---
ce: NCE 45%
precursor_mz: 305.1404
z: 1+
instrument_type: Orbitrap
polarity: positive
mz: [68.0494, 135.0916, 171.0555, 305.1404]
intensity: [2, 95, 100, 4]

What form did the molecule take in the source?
[M+H]+
Suggest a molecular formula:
C18H16N4O
Peak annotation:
171.0555 C10H7N2O+, 135.0916 C8H11N2+
Please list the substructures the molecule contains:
amide; benzene ring; pyridine; pyrimidine
SMILES:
C(=O)(Nc1cccc2ncccc12)c1cc(C)nc(C2CC2)n1
